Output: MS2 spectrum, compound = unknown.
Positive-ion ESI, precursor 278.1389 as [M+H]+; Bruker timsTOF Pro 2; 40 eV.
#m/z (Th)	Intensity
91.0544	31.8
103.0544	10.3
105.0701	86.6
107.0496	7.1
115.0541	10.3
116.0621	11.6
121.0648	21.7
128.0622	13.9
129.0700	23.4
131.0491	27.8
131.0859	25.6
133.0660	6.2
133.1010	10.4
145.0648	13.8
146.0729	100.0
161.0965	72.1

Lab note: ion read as [M+H]+, so M = 278.1389 - 1.0073 = 277.1316 Da.
Even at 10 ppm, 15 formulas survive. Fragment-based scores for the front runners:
C15H19NO4 +0.8 ppm, 99%
C8H16FN7O3 +6.3 ppm, 98%
C13H16FN5O -8.2 ppm, 99%
Candidate C15H19NO4 preferred (+0.8 ppm, RDBE 7); candidates such as C13H16FN5O achieve the same coverage only with more heteroatom kinds.
Fragment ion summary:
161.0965 C11H13O+, loss of C4H7NO3
146.0729 C10H10O+, loss of C5H10NO3
131.0859 C10H11+, loss of C5H9NO4
131.0491 C9H7O+, loss of C6H13NO3
129.0700 C10H9+, loss of C5H11NO4
105.0701 C8H9+, loss of C7H11NO4
91.0544 C7H7+, loss of C8H13NO4
Rough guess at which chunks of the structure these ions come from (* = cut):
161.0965 *C1(c2ccc(C)c(OC)c2)CC1
131.0859 *c1cc(C2(*)CC2)ccc1C
129.0700 *c1cc(C2(*)CC2)ccc1C
91.0544 *c1ccc(C)c(*)c1
This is methyl 2-{[1-(3-methoxy-4-methylphenyl)cyclopropyl]formamido}acetate (C15H19NO4): COC(=O)CNC(=O)C1(c2ccc(C)c(OC)c2)CC1
